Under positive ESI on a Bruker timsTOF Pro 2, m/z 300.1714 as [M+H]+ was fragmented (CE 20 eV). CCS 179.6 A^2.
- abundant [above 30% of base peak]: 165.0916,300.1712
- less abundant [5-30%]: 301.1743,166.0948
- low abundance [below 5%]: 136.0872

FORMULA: C17H21N3O2
SMILES: COc1ccc(CNc2ncnc3c2CCC3)c(C)c1OC
